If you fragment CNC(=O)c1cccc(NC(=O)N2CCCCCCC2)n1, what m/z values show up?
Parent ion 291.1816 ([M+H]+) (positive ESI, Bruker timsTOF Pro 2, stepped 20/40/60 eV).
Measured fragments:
- 91.030,14 "C5H3N2+"
- 112.112,10 "C7H14N+"
- 114.128,30 "C7H16N+"
- 119.024,38 "C6H3N2O+"
- 140.107,24 "C8H14NO+"
- 147.019,10 "C7H3N2O2+"
- 160.051,43 "C8H6N3O+"
- 178.062,81 "C8H8N3O2+"
- 291.182,100 "C15H23N4O2+"
Ion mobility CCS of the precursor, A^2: 173.1
